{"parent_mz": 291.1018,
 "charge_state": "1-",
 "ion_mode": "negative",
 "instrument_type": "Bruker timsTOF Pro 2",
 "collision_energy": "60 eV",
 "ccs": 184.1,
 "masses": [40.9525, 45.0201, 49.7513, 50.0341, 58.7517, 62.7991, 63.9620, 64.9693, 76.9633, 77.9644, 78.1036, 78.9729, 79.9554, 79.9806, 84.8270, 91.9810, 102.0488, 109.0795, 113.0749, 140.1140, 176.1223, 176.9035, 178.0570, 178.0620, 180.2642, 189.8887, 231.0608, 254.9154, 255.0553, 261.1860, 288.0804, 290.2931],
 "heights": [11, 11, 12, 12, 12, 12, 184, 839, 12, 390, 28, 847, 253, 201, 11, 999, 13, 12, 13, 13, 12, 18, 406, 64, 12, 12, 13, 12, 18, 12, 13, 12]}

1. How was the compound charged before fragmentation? [M-H]-
2. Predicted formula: C11H20N2O5S
3. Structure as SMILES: C1(C)CN(S(=O)(=O)N2CCC(C(=O)O)C2)CC(C)O1
